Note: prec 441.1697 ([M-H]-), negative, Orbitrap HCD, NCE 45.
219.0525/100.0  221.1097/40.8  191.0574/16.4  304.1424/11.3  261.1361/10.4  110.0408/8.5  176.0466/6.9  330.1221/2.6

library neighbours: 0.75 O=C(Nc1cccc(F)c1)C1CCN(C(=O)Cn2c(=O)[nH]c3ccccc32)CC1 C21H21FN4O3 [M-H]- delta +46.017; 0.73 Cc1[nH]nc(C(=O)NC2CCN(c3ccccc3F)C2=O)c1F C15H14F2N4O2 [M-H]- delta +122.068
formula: C21H23FN6O4
smiles: Cn1c(=O)[nH]c(=O)c2[nH]c(CCC(=O)N3CCC(C(=O)Nc4cccc(F)c4)CC3)nc21
